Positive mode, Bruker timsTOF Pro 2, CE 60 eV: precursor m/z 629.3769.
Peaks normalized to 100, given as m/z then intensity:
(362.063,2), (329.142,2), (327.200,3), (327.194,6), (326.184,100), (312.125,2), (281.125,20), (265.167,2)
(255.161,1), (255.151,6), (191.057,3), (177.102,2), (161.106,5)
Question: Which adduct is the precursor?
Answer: [2M+Na]+
Question: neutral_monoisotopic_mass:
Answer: 303.1947
Question: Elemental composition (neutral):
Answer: C17H25N3O2
Question: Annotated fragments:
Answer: 326.184 C17H25N3NaO2+; 161.106 C8H14N2Na+
Question: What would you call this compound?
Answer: 1-[(ethylcarbamoyl)amino]-N-(1-phenylethyl)cyclopentane-1-carboxamide
Question: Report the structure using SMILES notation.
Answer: CCNC(=O)NC1(C(=O)NC(C)c2ccccc2)CCCC1
